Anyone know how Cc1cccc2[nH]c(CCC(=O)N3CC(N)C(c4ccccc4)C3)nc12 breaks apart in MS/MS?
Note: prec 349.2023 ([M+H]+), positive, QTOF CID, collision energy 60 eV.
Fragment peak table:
[
91.0548 ... 3.1
106.0657 ... 4.9
118.0659 ... 7.4
128.0627 ... 2.7
129.0706 ... 4.0
144.0703 ... 2.3
145.0767 ... 100.0
159.0926 ... 23.9
187.0877 ... 11.8
]
CCS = 193.3
